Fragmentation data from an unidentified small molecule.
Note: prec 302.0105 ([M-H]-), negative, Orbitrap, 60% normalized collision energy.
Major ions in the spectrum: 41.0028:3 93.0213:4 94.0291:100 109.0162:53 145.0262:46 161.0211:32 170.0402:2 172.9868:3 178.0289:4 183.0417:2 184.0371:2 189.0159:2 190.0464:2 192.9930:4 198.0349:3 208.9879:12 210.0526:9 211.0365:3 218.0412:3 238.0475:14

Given [M-H]-, one obtains M = 302.0105 + 1.0073 = 303.0178 Da.
30 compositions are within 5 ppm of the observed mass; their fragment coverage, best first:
C12H8F3NO3S +0.3 ppm, 99%
C10H5N7O3S +1.1 ppm, 94%
C6H9F3N5O2PS +3.7 ppm, 91%
C9H9F4NO4S -3.5 ppm, 86%
The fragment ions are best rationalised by C12H8F3NO3S (delta +0.3 ppm, RDBE 8).
Observed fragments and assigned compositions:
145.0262 C7H4F3-, loss of C5H3NO3S
94.0291 C5H4NO-, loss of C7H3F3O2S
93.0213 C5H3NO-, loss of C7H4F3O2S
For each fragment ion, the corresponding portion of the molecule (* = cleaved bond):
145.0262 *c1cccc(C(F)(F)F)c1
94.0291 *c1ccc(O)cn1
93.0213 *c1ccc(O)cn1
The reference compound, O=S(=O)(c1cccc(C(F)(F)F)c1)c1ccc(O)cn1, has the formula C12H8F3NO3S.
